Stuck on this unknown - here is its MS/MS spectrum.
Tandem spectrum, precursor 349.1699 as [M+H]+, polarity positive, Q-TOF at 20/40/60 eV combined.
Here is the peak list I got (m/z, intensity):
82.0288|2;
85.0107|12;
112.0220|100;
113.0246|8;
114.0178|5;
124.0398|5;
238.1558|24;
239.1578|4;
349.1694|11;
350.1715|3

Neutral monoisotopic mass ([M+H]+): 349.1699 - 1.0073 = 348.1626 Da
Accurate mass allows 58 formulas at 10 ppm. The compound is C17H24N4O2S (+1.8 ppm, 8 rings plus double bonds).
So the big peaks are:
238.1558 C12H20N3O2+, loss of C5H5NS
124.0398 C6H6NO2+, loss of C11H19N3S
112.0220 C5H6NS+, loss of C12H19N3O2
Output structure Cc1ncsc1CN(C)CC1CCN(C(=O)c2c(C)noc2C)C1, formula C17H24N4O2S.
